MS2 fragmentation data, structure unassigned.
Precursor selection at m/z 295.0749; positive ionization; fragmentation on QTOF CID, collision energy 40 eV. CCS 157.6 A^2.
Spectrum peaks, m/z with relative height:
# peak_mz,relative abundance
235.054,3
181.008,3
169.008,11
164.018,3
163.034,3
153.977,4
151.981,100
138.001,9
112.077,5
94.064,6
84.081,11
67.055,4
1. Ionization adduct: [M+H-CH3OH]+
2. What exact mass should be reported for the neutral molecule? 326.0936
3. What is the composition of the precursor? C13H15N2O4S+
4. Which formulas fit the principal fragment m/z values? 151.981 C6H2NO2S+; 138.001 C6H4NOS+; 84.081 C5H10N+
5. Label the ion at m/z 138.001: C6H4NOS+
6. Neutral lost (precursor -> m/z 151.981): C7H13NO2
7. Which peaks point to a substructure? 84.081 = tetrahydropyridinium (piperidine type)
8. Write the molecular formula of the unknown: C14H18N2O5S
9. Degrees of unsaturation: 7
10. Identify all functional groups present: ester, amide, methoxy, carbamate, piperidine, thiophene
11. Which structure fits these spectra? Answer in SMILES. COC(=O)c1sccc1NC(=O)C1CCCN(C(=O)OC)C1
